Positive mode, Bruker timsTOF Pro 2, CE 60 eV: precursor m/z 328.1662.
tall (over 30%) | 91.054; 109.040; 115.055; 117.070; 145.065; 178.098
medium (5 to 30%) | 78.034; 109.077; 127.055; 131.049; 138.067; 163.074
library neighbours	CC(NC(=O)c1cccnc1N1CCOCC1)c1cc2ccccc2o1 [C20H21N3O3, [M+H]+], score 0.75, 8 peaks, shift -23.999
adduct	[M+H]+
candidate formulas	C18H21N3O3 (+1.9 ppm), C17H26ClNO3 (-3.7 ppm), C10H25N5O5S (+3.9 ppm); 36 CHNOPSFCl formulas within 10 ppm
formula	C18H21N3O3
smiles	c1cnc(N2CCCC2c2ccc3c(c2)OCCCO3)nc1OC
name	2-[2-(3,4-dihydro-2H-1,5-benzodioxepin-7-yl)pyrrolidin-1-yl]-4-methoxypyrimidine
